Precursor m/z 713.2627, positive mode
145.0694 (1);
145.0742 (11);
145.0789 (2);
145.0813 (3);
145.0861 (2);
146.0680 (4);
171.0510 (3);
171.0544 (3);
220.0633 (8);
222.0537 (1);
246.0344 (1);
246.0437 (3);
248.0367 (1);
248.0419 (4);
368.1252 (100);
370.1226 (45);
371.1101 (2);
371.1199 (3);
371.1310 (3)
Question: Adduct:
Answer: [2M+Na]+
Question: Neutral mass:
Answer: 345.1356
Question: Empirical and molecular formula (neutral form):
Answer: C17H20ClN5O
Question: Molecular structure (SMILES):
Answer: Cc1cccnc1CNC(=O)NC1CCN(c2ncccc2Cl)C1
Question: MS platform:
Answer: Bruker timsTOF Pro 2
Question: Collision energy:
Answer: 20/40/60 eV combined
Question: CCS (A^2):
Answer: 237.3
